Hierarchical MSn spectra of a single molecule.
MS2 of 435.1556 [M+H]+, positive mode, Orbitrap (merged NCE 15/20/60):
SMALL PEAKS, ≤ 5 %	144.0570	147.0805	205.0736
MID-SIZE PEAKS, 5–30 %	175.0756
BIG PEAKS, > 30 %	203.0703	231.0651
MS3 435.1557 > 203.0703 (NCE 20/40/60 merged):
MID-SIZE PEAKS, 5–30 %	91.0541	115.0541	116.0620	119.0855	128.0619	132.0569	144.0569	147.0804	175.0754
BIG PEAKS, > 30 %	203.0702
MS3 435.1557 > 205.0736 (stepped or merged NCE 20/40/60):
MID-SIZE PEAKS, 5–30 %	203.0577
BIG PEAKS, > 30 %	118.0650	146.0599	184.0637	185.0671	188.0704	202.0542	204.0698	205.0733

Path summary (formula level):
C24H23N2O6+ -(C12H12N2O3)-> C12H11O3+
C24H23N2O6+ -(C13H12NO3)-> C11H11NO3+
- What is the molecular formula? C24H22N2O6
- What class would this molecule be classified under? Organic acids and derivatives > Carboxylic acids and derivatives
- Structure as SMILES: Cc1cc(O)c2c(C)c(CC(=O)NC(Cc3c[nH]c4ccccc34)C(=O)O)c(=O)oc2c1
